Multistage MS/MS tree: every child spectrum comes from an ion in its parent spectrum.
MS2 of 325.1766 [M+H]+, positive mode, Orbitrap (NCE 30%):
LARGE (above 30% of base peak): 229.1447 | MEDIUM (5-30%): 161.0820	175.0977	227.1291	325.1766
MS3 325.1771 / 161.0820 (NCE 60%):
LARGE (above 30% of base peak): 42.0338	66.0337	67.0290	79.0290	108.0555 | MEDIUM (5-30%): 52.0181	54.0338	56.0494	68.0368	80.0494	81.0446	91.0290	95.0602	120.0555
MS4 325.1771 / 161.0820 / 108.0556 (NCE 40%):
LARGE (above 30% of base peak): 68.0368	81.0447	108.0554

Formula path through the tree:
C17H21N6O+, minus C9H12N2O gives C8H9N4+, minus C3H3N gives C5H6N3+
Question: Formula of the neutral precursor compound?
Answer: C17H20N6O
Question: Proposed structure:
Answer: Cc1cc(N2CCCC(COc3ncccn3)C2)n2nccc2n1
